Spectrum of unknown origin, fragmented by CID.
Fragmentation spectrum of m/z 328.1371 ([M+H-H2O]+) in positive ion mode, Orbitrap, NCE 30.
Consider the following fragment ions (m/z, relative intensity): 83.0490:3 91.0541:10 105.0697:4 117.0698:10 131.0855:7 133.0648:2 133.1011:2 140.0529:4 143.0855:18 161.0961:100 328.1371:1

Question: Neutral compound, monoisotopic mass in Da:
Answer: 345.1399
Question: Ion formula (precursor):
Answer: C19H22NO2S+
Question: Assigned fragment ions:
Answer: 161.0961 C11H13O+, 143.0855 C11H11+, 140.0529 C7H10NS+, 131.0855 C10H11+, 117.0698 C9H9+, 105.0697 C8H9+, 91.0541 C7H7+
Question: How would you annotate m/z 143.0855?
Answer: C11H11+
Question: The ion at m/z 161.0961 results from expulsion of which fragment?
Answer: C8H9NOS
Question: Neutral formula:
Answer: C19H23NO3S
Question: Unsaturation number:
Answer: 9
Question: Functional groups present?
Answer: amide, alcohol, benzene ring, thiophene
Question: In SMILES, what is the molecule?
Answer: CC(O)(CNC(=O)C1(c2ccccc2)CCOCC1)c1cccs1
